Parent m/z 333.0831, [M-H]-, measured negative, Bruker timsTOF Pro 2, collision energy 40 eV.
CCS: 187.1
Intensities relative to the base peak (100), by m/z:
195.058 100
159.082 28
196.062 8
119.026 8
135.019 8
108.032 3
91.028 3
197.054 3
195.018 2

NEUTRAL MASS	334.0884
FORMULA	C17H16ClFN2O2
FRAGMENTS	195.058 C9H8FN2O2-; 159.082 C11H11O-
SMILES	O=C(Nc1ccncc1F)C1(c2cccc(Cl)c2)CCOCC1
